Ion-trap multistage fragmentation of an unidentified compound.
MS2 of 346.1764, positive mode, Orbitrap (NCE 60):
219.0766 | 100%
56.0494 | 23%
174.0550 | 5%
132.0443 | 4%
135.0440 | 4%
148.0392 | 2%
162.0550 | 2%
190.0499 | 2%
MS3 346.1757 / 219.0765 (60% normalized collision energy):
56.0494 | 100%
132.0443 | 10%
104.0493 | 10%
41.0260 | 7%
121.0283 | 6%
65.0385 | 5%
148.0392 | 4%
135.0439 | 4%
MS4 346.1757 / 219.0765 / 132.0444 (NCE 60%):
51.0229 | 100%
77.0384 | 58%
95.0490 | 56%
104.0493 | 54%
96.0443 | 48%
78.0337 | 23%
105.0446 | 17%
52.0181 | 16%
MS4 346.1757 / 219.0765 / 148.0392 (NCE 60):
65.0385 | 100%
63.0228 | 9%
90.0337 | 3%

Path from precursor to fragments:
C18H24N3O4+, minus C7H13NO gives C11H11N2O3+, minus C3H5NO2 gives C8H6NO+
C18H24N3O4+, minus C7H13NO gives C11H11N2O3+, minus C3H5NO gives C8H6NO2+
Q: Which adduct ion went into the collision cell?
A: [M+H]+
Q: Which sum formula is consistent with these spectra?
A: C18H23N3O4
Q: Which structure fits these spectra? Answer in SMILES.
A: CC1CCN(C(=O)CN2CCN(c3ccc4c(c3)OCO4)C2=O)CC1
